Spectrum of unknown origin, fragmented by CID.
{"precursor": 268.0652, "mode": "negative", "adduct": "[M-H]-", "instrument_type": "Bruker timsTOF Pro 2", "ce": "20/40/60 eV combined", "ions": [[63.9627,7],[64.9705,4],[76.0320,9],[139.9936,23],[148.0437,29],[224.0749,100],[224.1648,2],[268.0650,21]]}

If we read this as [M-H]-, the neutral should be 268.0652 + 1.0073 = 269.0725 Da.
Neutral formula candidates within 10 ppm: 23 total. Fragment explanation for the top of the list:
C10H9F2N5O2 +0.2 ppm, 79%
C12H15NO4S +1.1 ppm, 99%
C9H16FNO5S -3.1 ppm, 42%
Fragment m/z 139.9936 (C6H4O2S-) is derivable from C12H15NO4S only; C10H9F2N5O2 lacks the atoms for it.
Going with C12H15NO4S here - most fragments fit it, +1.1 ppm off, RDBE 6.
The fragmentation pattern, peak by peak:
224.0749 C11H14NO2S-, loss of carbon dioxide (CO2)
148.0437 C5H10NO2S-, loss of C7H4O2
139.9936 C6H4O2S-, loss of C6H10NO2
76.0320 C6H4-, loss of C6H10NO4S
63.9627 O2S-, loss of C12H14NO2
The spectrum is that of 4-(piperidine-1-sulfonyl)benzoic acid, C12H15NO4S, SMILES O=C(O)c1ccc(S(=O)(=O)N2CCCCC2)cc1.
